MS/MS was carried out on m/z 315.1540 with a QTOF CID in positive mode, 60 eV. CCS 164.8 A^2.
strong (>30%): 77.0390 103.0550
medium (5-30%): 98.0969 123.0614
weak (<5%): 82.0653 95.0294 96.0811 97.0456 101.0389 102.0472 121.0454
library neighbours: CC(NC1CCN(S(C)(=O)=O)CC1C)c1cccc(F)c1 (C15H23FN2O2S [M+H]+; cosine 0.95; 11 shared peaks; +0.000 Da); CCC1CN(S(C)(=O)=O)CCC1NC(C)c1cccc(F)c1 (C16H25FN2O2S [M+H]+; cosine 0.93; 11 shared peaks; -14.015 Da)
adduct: [M+H]+
candidate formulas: C9H23ClN6O4 (-0.7 ppm), C15H23FN2O2S (+0.9 ppm), C13H25F2O4P (+2.8 ppm), C9H22N4O8 (+9.4 ppm); 39 CHNOPSFCl formulas within 10 ppm
formula: C15H23FN2O2S
precursor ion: C15H24FN2O2S+
fragments: 123.0614 C8H8F+; 98.0969 C6H12N+; 97.0456 C6H6F+; 82.0653 C5H8N+; 77.0390 C6H5+
diagnostic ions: 77.0390 = phenyl
smiles: CC(NC1CCN(S(C)(=O)=O)CC1C)c1ccccc1F
name: N-[1-(2-fluorophenyl)ethyl]-1-methanesulfonyl-3-methylpiperidin-4-amine
